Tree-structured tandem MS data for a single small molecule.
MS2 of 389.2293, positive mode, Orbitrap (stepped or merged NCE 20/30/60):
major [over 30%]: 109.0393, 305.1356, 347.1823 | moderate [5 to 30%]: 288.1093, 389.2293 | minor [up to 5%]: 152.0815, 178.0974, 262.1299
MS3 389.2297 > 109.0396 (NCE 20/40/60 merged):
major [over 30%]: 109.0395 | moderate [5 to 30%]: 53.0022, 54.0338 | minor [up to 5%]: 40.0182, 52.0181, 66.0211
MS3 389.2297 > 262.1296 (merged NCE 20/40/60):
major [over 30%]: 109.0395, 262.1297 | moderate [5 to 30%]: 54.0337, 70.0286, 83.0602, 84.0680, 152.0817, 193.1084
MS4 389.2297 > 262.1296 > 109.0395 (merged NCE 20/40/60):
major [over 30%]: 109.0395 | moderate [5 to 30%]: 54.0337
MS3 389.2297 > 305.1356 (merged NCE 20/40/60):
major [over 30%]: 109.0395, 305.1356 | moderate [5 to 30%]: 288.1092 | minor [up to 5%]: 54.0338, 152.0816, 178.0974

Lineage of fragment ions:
C19H29N6O3+ -(C14H24N4O2)-> C5H5N2O+
C19H29N6O3+ -(C6H12)-> C13H17N6O3+
adduct: [M+H]+
formula: C19H28N6O3
smiles: CC(C)n1c(N2CCN(C(=O)c3ccnn3C)CC2)cc(=O)n(C(C)C)c1=O
